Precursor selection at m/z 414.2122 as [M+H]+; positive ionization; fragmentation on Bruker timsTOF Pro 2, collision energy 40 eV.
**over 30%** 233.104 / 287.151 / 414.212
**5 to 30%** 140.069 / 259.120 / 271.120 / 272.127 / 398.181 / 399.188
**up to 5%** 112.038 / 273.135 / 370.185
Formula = C19H26F3N5O2
Fragments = 399.188 C18H24F3N5O2+; 398.181 C18H23F3N5O2+; 287.151 C15H19N4O2+; 233.104 C11H13N4O2+; 140.069 C5H9F3N+
Groups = methoxy, tertiary amine, benzene ring, pyrrolidine, pyrimidine, trifluoromethyl
Smiles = CCN(CC1CCN(c2nc(N)c3cc(OC)c(OC)cc3n2)C1)CC(F)(F)F
